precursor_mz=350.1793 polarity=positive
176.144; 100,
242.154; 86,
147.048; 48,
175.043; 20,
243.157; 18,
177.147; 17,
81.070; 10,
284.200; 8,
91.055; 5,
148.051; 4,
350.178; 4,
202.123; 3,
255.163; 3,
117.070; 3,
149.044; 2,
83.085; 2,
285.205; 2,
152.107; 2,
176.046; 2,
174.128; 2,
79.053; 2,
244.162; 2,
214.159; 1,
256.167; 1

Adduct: [M+H]+
Formula: C19H27NO3S
Precursor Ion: C19H28NO3S+
Fragments: 242.154 C16H20NO+, 176.144 C12H18N+, 147.048 C6H11O2S+
Diagnostic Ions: 91.055 = benzyl/tropylium
Smiles: O=C(CC1CCCS(=O)(=O)C1)N1CCC(Cc2ccccc2)CC1
Instrument: Bruker timsTOF Pro 2
Collision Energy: 40 eV
Ccs: 188.8
